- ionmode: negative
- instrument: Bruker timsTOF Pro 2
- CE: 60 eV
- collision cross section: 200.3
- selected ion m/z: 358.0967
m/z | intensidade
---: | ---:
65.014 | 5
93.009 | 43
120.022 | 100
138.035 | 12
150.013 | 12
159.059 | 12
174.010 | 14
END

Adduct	[M-H]-
Formula	C18H18ClN3O3
Smiles	O=C(O)c1cnc(C(=O)N(Cc2ccccc2Cl)C2CCCC2)cn1
